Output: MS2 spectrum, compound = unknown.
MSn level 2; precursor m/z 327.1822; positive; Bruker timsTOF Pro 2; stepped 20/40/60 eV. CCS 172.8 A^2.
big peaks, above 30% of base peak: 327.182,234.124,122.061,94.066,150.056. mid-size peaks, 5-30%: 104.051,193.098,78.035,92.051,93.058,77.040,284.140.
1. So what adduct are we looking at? [M+H]+
2. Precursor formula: C18H23N4O2+
3. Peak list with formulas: 234.124 C12H16N3O2+; 193.098 C10H13N2O2+; 150.056 C8H8NO2+; 122.061 C7H8NO+; 104.051 C7H6N+; 94.066 C6H8N+; 92.051 C6H6N+; 78.035 C5H4N+
4. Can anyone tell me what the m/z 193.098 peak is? C10H13N2O2+
5. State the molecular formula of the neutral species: C18H22N4O2
6. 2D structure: C(C)Oc1cccnc1C(=O)N1CCN(Cc2cccnc2)CC1
